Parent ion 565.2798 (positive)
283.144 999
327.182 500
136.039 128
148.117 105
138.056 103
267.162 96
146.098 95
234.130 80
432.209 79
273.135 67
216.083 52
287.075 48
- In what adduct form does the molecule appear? [2M+H]+
- What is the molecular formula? C17H18N2O2
- Which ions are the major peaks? 283.144 C17H19N2O2+; 146.098 C10H12N+; 138.056 C7H8NO2+; 136.039 C7H6NO2+
- Output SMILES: Cc1cc(=O)[nH]cc1C(=O)N1CCCC1c1ccccc1
- MS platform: Bruker timsTOF Pro 2
- Collision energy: 20/40/60 eV combined
- Collision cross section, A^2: 228.3
